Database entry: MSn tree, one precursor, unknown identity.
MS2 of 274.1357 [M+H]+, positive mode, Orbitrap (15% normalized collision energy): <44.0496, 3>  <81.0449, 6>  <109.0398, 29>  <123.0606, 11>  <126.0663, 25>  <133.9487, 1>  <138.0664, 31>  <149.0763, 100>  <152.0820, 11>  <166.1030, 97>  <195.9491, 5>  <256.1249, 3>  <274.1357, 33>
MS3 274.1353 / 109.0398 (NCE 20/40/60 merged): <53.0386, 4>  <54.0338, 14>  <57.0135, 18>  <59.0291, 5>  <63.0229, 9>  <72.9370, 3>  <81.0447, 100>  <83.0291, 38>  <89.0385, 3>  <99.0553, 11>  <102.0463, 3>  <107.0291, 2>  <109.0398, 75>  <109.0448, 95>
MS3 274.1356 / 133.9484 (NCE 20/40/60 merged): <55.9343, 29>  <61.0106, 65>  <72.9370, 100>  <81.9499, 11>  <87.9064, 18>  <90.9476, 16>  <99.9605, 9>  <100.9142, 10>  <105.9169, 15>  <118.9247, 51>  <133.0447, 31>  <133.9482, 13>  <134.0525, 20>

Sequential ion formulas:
C15H17FN3O+, minus C10H12FN gives C5H5N2O+
formula	C15H16FN3O
smiles	CC1(c2ccc(F)cc2)CC1NC(=O)Cc1ccn[nH]1
name	N-[2-(4-fluorophenyl)-2-methylcyclopropyl]-2-(1H-pyrazol-5-yl)acetamide
